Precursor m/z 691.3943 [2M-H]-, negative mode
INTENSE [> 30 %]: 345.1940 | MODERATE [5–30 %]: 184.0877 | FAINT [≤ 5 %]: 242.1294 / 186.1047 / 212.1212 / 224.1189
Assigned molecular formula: C18H26N4O3. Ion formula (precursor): C36H51N8O6-. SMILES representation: CN(C)C(=O)COCC1CN(c2nc3ccccc3[nH]2)CC(C)(C)O1. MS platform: Bruker timsTOF Pro 2. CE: stepped 20/40/60 eV. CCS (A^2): 262.6.
